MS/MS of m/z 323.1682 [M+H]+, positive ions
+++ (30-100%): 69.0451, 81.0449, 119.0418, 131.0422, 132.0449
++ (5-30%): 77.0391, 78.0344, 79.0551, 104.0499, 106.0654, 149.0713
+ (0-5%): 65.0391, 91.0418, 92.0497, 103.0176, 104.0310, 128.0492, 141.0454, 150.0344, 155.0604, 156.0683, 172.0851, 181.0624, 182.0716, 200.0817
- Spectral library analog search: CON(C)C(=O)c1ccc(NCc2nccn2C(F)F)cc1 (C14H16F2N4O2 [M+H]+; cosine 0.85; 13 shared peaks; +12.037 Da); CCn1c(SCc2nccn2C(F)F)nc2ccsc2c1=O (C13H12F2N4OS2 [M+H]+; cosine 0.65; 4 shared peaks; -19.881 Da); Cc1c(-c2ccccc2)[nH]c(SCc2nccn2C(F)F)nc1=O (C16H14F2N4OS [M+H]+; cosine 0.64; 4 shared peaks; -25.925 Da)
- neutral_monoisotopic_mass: 322.1605
- Formula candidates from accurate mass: C16H20F2N4O (+1.3 ppm), C10H22N6O6 (+2.6 ppm), C9H17F3N10 (+6.0 ppm), C11H23FN6O2S (+6.8 ppm); 31 CHNOPSFCl formulas within 10 ppm
- Chemical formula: C16H20F2N4O
- Give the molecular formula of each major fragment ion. 149.0713 C8H9N2O+; 132.0449 C8H6NO+; 131.0422 C5H5F2N2+; 119.0418 C4H5F2N2+; 106.0654 C7H8N+; 104.0499 C7H6N+; 81.0449 C4H5N2+; 69.0451 C3H5N2+
- Which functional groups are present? amide, aniline nitrogen, benzene ring, imidazole
- SMILES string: CC(C)(C)NC(=O)c1ccc(NCc2nccn2C(F)F)cc1
- Can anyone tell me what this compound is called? N-tert-butyl-4-({[1-(difluoromethyl)-1H-imidazol-2-yl]methyl}amino)benzamide
- MS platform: Bruker timsTOF Pro 2
- Which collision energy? 60 eV
- Collision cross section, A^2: 183.3
